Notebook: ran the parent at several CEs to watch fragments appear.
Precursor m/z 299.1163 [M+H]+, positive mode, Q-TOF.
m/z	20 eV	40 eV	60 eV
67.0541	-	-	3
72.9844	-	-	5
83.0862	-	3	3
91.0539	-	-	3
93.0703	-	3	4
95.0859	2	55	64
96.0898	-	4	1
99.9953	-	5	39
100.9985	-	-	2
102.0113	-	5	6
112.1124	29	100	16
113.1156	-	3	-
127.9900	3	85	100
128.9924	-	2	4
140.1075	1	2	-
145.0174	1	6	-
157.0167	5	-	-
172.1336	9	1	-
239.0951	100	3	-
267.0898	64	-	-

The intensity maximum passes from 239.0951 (C12H16ClN2O+) at low energy to 127.9900 (C5H3ClNO+) at high energy.
{"formula": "C14H19ClN2O3", "name": "methyl 1-{[(4-chloro-1H-pyrrol-2-yl)formamido]methyl}cyclohexane-1-carboxylate", "smiles": "COC(=O)C1(CNC(=O)c2cc(Cl)c[nH]2)CCCCC1"}
